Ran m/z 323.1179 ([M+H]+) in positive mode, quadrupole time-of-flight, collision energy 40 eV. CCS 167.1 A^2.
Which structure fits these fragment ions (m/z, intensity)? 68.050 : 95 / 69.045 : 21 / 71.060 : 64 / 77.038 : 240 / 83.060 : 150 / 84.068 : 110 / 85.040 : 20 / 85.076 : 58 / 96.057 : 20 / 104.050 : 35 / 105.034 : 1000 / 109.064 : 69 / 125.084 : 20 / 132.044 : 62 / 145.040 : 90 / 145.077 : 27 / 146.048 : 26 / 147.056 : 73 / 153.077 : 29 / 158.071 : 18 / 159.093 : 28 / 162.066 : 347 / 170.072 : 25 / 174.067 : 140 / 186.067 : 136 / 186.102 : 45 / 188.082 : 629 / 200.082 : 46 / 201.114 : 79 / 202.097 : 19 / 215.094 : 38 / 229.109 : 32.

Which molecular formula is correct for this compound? C14H18N4O3S. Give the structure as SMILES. CCS(=O)(=O)N1CCN(c2noc(-c3ccccc3)n2)CC1.
